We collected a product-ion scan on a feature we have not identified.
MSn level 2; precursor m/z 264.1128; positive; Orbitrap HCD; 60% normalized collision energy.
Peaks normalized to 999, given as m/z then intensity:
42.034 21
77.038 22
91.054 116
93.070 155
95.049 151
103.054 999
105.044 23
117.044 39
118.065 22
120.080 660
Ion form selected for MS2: [M+H-H2O]+
Which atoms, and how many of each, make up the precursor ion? C16H14N3O+
Fragment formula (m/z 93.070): C7H9+
m/z 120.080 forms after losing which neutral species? C8H4N2O
Proposed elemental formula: C16H15N3O2
RDBE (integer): 11
Suggested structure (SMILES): N#Cc1ccc(NC(=O)NCC(O)c2ccccc2)cc1
